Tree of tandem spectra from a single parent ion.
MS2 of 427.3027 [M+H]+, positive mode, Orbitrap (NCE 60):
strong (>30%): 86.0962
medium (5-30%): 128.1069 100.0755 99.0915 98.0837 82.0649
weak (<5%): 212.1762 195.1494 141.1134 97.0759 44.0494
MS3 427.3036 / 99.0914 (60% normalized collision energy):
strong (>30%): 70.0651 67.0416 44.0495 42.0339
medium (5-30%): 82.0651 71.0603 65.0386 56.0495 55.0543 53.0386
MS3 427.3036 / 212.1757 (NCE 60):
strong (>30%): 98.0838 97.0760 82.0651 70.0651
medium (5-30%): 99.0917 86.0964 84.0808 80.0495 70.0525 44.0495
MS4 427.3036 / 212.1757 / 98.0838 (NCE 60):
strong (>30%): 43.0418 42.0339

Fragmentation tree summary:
C20H39N6O4+, minus C15H28N4O4 gives C5H11N2+
C20H39N6O4+, minus C9H17N3O3 gives C11H22N3O+, minus C6H12NO gives C5H10N2+
Predicted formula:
C20H38N6O4
What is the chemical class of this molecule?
Amino acids, peptides, and analogues
Any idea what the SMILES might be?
CC(=O)NC(CC(C)C)C(=O)NC(CC(C)C)C(=O)NC(C=O)CCCN=C(N)N
Proposed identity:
Leupeptin
Best-known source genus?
Streptomyces
